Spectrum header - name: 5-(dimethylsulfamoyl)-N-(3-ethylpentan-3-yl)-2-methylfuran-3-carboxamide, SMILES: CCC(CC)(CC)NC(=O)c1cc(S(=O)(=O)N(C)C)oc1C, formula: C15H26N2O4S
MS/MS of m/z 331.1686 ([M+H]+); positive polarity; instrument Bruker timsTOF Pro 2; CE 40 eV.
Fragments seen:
82.066   9 [C5H8N+]
96.045   7 [C5H6NO+]
96.081   16 [C6H10N+]
97.029   6
108.013   69 [C2H6NO2S+]
108.045   18 [C6H6NO+]
109.029   48 [C6H5O2+]
124.040   7 [C6H6NO2+]
124.077   33 [C7H10NO+]
126.022   8
140.035   28
144.996   16 [C5H5O3S+]
152.072   17
188.002   11 [C6H6NO4S+]
216.034   100 [C8H10NO4S+]
233.060   48 [C8H13N2O4S+]
CCS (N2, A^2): 184.6
